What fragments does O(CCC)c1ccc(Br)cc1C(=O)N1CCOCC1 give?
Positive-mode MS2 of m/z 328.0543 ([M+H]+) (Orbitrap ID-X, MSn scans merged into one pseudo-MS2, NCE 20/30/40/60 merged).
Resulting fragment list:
mid [5-30%]: m/z 45.033 / 77.038 / 88.075 / 89.038 / 90.046 / 91.054 / 106.041 / 116.933 / 119.049 / 133.065 / 134.073 / 142.949 / 196.960 / 212.991 / 328.055
high [above 30% of base peak]: m/z 78.046 / 118.041 / 184.960 / 198.939 / 240.986
